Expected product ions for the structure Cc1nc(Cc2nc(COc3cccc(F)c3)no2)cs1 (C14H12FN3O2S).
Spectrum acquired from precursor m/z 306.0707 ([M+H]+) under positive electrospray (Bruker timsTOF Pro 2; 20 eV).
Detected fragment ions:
112.0220 , 50 = C5H6NS+;
125.0404 , 13 = C7H6FO+;
138.0355 , 5;
139.0337 , 5;
139.0676 , 3;
140.0173 , 46;
141.0494 , 3;
150.0359 , 80;
167.0623 , 100 = C8H8FN2O+;
168.0461 , 4;
261.0493 , 8;
306.0712 , 18 = C14H13FN3O2S+
Collision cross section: 163.8
